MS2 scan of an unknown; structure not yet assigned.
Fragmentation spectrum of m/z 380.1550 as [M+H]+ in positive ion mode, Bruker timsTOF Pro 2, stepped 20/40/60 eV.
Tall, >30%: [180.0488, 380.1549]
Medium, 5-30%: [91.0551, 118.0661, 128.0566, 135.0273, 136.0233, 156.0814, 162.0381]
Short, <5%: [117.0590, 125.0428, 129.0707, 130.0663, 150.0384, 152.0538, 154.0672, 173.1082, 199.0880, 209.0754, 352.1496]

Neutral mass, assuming [M+H]+: 380.1550 - 1.0073 = 379.1477 Da.
Mass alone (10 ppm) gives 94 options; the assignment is C20H21N5OS, error +2.7 ppm, RDBE 13.
Main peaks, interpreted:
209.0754 C10H13N2OS+, loss of C10H9N3
180.0488 C9H10NOS+, loss of C11H12N4
162.0381 C9H8NS+, loss of C11H14N4O
154.0672 C8H12NS+, loss of C12H10N4O
152.0538 C8H10NS+, loss of C12H12N4O
136.0233 C7H6NS+, loss of C13H16N4O
135.0273 C8H7S+, loss of C12H15N5O
Candidate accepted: C1CCC(c2ncsc2C(=O)N2CCc3c(nnn3-c3ccccc3)C2)C1, C20H21N5OS.
